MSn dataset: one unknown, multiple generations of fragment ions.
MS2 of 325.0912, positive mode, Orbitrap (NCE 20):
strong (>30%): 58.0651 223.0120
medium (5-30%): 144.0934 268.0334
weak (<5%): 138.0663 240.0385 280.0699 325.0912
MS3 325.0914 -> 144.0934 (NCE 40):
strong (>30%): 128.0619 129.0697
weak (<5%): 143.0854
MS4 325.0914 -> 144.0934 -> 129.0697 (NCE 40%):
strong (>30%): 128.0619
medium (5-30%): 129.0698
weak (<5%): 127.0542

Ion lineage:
C15H22BrN2O+ -(C4H10BrN2O)-> C11H12+ -(CH3)-> C10H9+
Adduct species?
[M+H]+
Neutral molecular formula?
C15H21BrN2O
Please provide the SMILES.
CC(C)(N)C(=O)NCC1(Cc2cccc(Br)c2)CC1
